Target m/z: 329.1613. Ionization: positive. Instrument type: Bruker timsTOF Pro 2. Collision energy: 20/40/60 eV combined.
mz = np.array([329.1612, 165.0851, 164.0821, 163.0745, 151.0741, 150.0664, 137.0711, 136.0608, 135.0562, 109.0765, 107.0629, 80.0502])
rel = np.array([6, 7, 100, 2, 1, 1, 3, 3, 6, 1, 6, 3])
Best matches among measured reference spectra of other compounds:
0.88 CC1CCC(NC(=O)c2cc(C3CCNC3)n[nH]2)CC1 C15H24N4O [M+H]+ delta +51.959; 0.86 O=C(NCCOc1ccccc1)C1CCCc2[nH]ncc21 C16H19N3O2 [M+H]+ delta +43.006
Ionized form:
[M+H]+
Formula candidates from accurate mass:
C10H20N10OS (-0.6 ppm), C17H20N4O3 (+1.5 ppm), C14H21FN4O4 (-2.0 ppm), C14H24ClF3N2O (+3.3 ppm); 44 CHNOPSFCl formulas within 10 ppm
Give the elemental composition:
C17H20N4O3
Assign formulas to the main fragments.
164.0821 C8H10N3O+, 135.0562 C7H7N2O+, 107.0629 C6H7N2+
What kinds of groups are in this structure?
amide; tertiary amine; benzene ring
Connectivity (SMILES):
CCOc1ccccc1NC(=O)CN1CCc2n[nH]c(=O)cc2C1
Best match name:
N-(2-ethoxyphenyl)-2-{3-oxo-2H,3H,5H,6H,7H,8H-pyrido[4,3-c]pyridazin-6-yl}acetamide
